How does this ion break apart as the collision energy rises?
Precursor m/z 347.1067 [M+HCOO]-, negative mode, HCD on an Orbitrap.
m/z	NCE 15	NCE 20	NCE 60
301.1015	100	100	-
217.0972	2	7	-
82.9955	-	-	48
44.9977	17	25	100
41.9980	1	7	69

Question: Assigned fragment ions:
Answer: 301.1015 C16H17N2O2S-, 82.9955 C4H3S-, 41.9980 CNO-
Question: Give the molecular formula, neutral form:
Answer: C16H18N2O2S
Question: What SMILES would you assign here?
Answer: CCc1ccc(C(=O)NCCNC(=O)c2cccs2)cc1
